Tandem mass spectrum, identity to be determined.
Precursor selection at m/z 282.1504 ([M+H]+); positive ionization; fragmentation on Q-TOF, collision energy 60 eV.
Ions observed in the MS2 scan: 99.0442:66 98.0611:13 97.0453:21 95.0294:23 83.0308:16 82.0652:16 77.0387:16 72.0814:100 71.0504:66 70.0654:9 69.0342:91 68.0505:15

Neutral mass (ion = [M+H]+): 282.1504 - 1.0073 = 281.1431 Da.
There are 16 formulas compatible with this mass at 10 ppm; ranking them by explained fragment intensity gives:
C15H20FNO3 +1.4 ppm, 100%
C8H20FN7OS -1.0 ppm, 91%
C9H21FN5O2P +5.1 ppm, 91%
C8H17F2N7O2 +6.9 ppm, 91%
C18H19NO2 +5.5 ppm, 87%
Fragments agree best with C15H20FNO3, which has 6 rings plus double bonds and a +1.4 ppm error.
Product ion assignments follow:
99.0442 C5H7O2+, loss of C10H14FNO
95.0294 C6H4F+, loss of C9H17NO3
72.0814 C4H10N+, loss of C11H11FO3
71.0504 C4H7O+, loss of C11H14FNO2
69.0342 C4H5O+, loss of C11H16FNO2
Substructures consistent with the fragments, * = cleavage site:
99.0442 *C(=O)C1CCOC1
95.0294 *c1ccccc1F
72.0814 *NCC(*)CC
71.0504 *C1CCOC1
Verdict: N-[2-(2-fluorophenoxy)butyl]oxolane-3-carboxamide, formula C15H20FNO3, SMILES CCC(CNC(=O)C1CCOC1)Oc1ccccc1F.
